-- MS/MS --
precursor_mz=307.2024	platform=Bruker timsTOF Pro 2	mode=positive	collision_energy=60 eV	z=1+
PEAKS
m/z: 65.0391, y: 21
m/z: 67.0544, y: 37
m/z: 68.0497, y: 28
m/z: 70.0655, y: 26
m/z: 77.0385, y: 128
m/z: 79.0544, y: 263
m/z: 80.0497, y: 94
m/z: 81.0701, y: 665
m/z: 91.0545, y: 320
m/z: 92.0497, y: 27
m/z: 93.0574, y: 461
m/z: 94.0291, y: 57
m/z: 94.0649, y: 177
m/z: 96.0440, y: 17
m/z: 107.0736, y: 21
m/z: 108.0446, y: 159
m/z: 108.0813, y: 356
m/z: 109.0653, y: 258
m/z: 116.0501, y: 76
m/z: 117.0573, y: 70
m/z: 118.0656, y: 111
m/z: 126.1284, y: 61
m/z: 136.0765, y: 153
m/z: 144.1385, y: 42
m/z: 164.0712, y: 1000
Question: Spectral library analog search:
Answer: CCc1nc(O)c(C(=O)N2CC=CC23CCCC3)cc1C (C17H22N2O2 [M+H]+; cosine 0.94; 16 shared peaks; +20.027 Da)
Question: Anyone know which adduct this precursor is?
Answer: [M+H]+
Question: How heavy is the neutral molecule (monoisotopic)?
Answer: 306.1943
Question: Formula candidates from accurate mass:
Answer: C10H26N8OS (+0.3 ppm), C17H26N2O3 (+2.6 ppm), C15H31O4P (-2.8 ppm), C17H29ClF2 (+8.3 ppm), C14H30N2O3S (-8.5 ppm); 14 CHNOPSFCl formulas within 10 ppm
Question: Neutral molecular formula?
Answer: C17H26N2O3
Question: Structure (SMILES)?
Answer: CCCC1(CO)CCN(C(=O)c2cc(C)c(CC)nc2O)C1
